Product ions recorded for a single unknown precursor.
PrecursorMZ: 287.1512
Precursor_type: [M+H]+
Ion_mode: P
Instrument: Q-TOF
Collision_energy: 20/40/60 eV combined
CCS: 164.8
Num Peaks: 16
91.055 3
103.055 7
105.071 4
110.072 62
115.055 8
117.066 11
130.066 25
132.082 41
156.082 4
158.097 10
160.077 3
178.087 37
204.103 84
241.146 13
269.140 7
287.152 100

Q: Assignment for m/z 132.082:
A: C9H10N+
Q: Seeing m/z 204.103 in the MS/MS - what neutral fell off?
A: C3H5N3
Q: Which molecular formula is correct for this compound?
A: C15H18N4O2
Q: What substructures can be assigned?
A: carboxylic acid; tertiary amine; benzene ring
Q: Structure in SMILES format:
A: Cc1n[nH]c(C(C)N2Cc3ccccc3C(C(=O)O)C2)n1
Q: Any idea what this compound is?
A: 2-[1-(3-methyl-1H-1,2,4-triazol-5-yl)ethyl]-1,2,3,4-tetrahydroisoquinoline-4-carboxylic acid
